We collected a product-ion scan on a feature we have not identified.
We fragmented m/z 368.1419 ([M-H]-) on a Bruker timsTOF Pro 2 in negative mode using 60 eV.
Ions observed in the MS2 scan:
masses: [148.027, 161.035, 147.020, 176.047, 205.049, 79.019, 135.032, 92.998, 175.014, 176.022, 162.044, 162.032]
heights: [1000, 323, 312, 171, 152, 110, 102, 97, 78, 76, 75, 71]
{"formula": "C20H20FN3O3", "smiles": "c1(F)ccc(C2(CNC(=O)c3c(C)oc4nc[nH]c(=O)c34)CCCC2)cc1"}
